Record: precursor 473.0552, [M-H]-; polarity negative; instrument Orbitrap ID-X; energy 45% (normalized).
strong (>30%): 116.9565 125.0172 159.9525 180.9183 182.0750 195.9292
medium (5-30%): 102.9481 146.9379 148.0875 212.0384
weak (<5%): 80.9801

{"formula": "C18H23ClN4O3S3", "precursor_ion": "C18H22ClN4O3S3-", "class": "Piperidines / Piperidinecarboxylic acids and derivatives", "smiles": "CCN1CCc2nc(NC(=O)C3CCN(S(=O)(=O)c4ccc(Cl)s4)CC3)sc2C1"}
